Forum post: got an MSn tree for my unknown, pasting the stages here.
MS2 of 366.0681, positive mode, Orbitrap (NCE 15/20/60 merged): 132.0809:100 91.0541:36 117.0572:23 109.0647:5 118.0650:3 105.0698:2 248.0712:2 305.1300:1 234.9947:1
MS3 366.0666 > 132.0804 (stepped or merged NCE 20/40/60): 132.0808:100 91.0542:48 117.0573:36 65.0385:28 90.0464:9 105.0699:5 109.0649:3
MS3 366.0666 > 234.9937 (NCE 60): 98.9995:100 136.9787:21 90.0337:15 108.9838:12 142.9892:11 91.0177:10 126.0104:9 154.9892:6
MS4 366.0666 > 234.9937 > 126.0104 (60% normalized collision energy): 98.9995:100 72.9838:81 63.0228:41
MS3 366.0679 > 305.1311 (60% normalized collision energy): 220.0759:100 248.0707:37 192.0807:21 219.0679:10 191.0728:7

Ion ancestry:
C16H17ClN3O3S+ -(C7H7ClN2O3S)-> C9H10N+
C16H17ClN3O3S+ -(C9H9N)-> C7H8ClN2O3S+ -(CH3NO3S)-> C6H5ClN+
Q: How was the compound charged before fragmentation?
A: [M+H]+
Q: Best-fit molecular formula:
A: C16H16ClN3O3S
Q: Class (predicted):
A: Benzenesulfonamides
Q: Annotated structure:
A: CC1Cc2ccccc2N1NC(=O)c1ccc(Cl)c(S(N)(=O)=O)c1
Q: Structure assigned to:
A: Indapamide
